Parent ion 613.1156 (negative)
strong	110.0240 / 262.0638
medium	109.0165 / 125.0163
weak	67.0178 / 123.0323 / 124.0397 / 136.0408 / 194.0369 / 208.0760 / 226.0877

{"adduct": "[2M-H]-", "formula": "C15H14ClNO4", "fragments": "262.0638 C14H13ClNO2-, 125.0163 C7H6Cl-, 110.0240 C5H4NO2-", "rdbe": "9", "smiles": "O=C(O)c1ccc(C(=O)NCCCc2ccccc2Cl)o1", "instrument": "Bruker timsTOF Pro 2", "collision_energy": "60 eV", "ccs": "240.7"}
